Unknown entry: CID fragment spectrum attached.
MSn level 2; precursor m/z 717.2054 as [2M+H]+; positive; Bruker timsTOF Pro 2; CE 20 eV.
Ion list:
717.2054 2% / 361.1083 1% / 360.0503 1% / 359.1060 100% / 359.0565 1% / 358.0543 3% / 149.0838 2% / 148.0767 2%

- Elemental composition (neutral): C18H18N2O4S
- Predicted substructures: lactam; aniline nitrogen; sulfonamide; benzene ring
- Molecular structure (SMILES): Cc1ccc2c(c1)OCCN2S(=O)(=O)c1ccc2c(c1)C(=O)NCC2
